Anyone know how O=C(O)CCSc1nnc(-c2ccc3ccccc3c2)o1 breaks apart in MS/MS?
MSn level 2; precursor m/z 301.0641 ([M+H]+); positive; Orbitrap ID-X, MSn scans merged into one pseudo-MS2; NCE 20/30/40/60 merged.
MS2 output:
[102.0007,100]
[255.0584,98]
[301.0640,80]
[55.0178,62]
[186.0371,55]
[154.0650,47]
[153.0572,34]
[229.0430,33]
[58.9949,24]
[155.0489,24]
[155.0604,23]
[145.0647,19]
[126.0463,16]
[74.0057,16]
[127.0542,14]
[195.0551,13]
[45.9746,10]
[140.0494,10]
[56.9793,9]
[115.0542,9]
